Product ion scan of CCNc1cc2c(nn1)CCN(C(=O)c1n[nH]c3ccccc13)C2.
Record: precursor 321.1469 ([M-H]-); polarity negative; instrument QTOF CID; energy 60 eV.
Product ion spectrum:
Big peaks [> 30 %]: 88.0316 116.0271 117.0458 | Small peaks [≤ 5 %]: 90.0346 92.0510 115.0281 121.0305 145.0394 148.0889 159.0561 170.0715 196.0555
Ion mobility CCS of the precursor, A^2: 184.6
